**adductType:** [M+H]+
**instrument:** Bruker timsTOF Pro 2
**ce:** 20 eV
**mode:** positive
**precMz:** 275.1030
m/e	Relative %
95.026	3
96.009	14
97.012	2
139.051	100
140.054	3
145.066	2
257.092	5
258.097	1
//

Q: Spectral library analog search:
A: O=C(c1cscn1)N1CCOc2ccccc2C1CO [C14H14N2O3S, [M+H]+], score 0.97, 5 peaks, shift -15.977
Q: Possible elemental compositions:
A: C6H16ClFN6O3 (+0.3 ppm), C14H20ClFS (-0.4 ppm), C14H14N2O4 (+1.3 ppm), C12H11FN6O (-7.7 ppm); 33 CHNOPSFCl formulas within 10 ppm
Q: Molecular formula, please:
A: C14H14N2O4
Q: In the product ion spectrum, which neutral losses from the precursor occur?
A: H2O (water) to 257.092
Q: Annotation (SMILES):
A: O=C(c1cocn1)N1CCOc2ccccc2C1CO
